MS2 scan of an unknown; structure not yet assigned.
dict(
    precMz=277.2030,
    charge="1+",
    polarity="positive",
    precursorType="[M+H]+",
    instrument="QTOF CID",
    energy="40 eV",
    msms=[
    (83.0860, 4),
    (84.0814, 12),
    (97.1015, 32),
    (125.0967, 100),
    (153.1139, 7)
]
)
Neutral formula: C15H24N4O
State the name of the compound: 1-(2,2,3,3-tetramethylcyclopropanecarbonyl)-4-(1H-1,2,3-triazol-1-yl)piperidine
Structural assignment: CC1(C)C(C(=O)N2CCC(n3ccnn3)CC2)C1(C)C
